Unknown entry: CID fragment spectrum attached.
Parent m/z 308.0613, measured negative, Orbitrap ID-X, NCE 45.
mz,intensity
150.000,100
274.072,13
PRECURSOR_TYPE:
[M-H]-
Provide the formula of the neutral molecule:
C15H11N5OS
Give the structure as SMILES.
Oc1cc(CSc2ncnc3nc[nH]c23)c2ccccc2n1
